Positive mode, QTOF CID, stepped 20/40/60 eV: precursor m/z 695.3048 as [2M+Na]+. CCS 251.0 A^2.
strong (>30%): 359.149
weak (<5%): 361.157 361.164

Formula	C19H20N4O2
Fragments	359.149 C19H20N4NaO2+
